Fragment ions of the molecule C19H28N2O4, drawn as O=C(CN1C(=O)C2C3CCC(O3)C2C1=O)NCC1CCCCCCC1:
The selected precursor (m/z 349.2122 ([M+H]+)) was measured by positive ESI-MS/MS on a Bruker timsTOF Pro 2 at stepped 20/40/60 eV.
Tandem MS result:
over 30%: 349.2140, 180.0661 | 5 to 30%: 123.0446, 95.0497, 142.1596, 208.0616 | up to 5%: 152.0717, 108.0450
